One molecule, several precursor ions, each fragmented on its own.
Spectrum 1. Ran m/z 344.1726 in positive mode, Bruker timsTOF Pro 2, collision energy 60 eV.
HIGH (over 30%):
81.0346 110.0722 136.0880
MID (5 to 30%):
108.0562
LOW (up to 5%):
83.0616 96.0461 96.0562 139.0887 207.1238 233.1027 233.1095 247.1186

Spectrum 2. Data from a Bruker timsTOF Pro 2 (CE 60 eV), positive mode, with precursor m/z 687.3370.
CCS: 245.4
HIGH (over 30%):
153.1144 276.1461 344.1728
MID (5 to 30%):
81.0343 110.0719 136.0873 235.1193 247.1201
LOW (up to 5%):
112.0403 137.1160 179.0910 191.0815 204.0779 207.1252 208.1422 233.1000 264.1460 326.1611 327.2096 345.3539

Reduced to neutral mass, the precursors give 343.1653 from 344.1726 as [M+H]+; 343.1649 from 687.3370 as [2M+H]+.
{"formula": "C17H21N5O3", "fragments": "from the [M+H]+ precursor, 247.1186 C12H15N4O2+, 136.0880 C7H10N3+, 110.0722 C5H8N3+, 108.0562 C5H6N3+, 81.0346 C5H5O+", "smiles": "CC(NC(=O)C1CC(=O)N(Cc2ccco2)C1)c1nnc2n1CCC2"}
